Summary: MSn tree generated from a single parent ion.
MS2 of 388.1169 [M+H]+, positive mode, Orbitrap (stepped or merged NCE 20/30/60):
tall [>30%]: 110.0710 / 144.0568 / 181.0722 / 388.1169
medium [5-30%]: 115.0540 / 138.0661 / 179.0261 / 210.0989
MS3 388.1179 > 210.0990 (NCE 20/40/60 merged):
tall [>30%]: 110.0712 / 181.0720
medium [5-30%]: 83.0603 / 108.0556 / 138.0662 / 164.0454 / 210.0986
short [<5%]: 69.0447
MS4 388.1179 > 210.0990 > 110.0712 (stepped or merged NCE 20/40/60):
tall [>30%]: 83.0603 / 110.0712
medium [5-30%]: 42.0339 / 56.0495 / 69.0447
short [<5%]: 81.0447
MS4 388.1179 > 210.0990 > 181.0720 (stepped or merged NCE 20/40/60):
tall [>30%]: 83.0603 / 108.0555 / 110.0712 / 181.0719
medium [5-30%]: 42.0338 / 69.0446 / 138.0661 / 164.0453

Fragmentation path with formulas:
C18H19ClN5O3+ -(C10H7ClO)-> C8H12N5O2+ -(C3H4N2O2)-> C5H8N3+
C18H19ClN5O3+ -(C10H7ClO)-> C8H12N5O2+ -(CH3N)-> C7H9N4O2+
FORMULA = C18H18ClN5O3
SMILES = Cn1ccnc1C1(CNC(=O)C2CC2c2ccc(Cl)cc2)NC(=O)NC1=O
